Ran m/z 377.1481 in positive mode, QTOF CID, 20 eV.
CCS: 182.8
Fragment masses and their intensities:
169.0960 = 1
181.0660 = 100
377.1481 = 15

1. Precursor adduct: [M+H]+
2. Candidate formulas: C20H19F3N2O2 (+2.6 ppm), C12H23F3N4O4S (+4.3 ppm), C15H25F4O4P (-4.9 ppm), C14H29FO6S2 (+5.0 ppm), C13H24F3N2O5P (+8.9 ppm); 109 CHNOPSFCl formulas within 10 ppm
3. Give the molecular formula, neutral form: C20H19F3N2O2
4. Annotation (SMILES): O=C(C1c2ccccc2Oc2ccccc21)N1CCN(CC(F)(F)F)CC1
